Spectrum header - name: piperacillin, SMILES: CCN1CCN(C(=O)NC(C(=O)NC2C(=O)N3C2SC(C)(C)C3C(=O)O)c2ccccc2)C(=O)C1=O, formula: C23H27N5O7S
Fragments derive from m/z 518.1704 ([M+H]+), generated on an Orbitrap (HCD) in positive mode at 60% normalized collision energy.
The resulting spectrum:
high: 143.0815 [C6H11N2O2+]
mid: 115.0500 [C4H7N2O2+] / 114.0370 [C5H8NS+] / 160.0427 [C6H10NO2S+] / 132.0444 [C8H6NO+]
low: 70.0287 [C3H4NO+]
